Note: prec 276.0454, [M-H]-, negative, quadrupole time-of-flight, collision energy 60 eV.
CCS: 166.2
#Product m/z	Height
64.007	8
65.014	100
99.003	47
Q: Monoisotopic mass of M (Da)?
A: 277.0521
Q: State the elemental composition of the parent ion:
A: C12H10N3O3S-
Q: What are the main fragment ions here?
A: 99.003 C3H3N2S-
Q: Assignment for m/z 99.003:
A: C3H3N2S-
Q: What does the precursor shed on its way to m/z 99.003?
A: C9H7NO3
Q: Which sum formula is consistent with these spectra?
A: C12H11N3O3S
Q: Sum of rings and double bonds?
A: 9
Q: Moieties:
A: urea, benzene ring, thiazole
Q: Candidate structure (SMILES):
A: O=C(NCc1ccc2c(c1)OCO2)Nc1nccs1
Q: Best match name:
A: 3-[(1,3-dioxaindan-5-yl)methyl]-1-(1,3-thiazol-2-yl)urea
